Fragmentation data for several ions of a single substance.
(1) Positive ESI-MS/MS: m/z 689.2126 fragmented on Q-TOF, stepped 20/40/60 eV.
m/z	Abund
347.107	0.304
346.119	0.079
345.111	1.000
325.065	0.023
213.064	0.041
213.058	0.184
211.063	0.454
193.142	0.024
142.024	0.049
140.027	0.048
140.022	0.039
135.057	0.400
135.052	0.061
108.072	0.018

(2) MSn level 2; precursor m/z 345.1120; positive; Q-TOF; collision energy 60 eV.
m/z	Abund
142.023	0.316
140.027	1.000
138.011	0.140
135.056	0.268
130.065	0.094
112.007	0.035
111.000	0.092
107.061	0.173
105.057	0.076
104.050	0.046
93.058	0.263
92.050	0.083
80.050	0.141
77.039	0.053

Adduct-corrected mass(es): 344.1027 from 689.2126 as [2M+H]+; 344.1047 from 345.1120 as [M+H]+.
Formula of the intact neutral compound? C17H17ClN4O2
Formula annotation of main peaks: from the [2M+H]+ precursor, 345.111 C17H18ClN4O2+; 211.063 C10H12ClN2O+; 140.027 C7H7ClN+
Molecular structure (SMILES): O=C(NCc1ccncc1)NC1CCN(c2ccc(Cl)cc2)C1=O
